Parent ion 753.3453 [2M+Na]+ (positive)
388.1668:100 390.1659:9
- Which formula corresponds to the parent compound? C18H27N3O3S
- Major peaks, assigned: 388.1668 C18H27N3NaO3S+
- Which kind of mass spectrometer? Bruker timsTOF Pro 2
- CE: 60 eV
- CCS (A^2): 260.6
